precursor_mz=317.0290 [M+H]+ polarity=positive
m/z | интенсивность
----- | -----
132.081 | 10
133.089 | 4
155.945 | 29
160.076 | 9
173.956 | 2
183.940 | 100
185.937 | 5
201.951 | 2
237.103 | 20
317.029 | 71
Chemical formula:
C15H13BrN2O
Fragment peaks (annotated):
237.103 C15H13N2O+; 183.940 C6H3BrNO+; 155.945 C5H3BrN+
Determine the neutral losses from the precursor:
BrH (hydrogen bromide) to 237.103
Suggested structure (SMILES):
Cc1ccc2c(c1)N(C(=O)c1ncccc1Br)CC2
Instrument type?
Bruker timsTOF Pro 2
Which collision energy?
20 eV
Collision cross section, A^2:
158.5
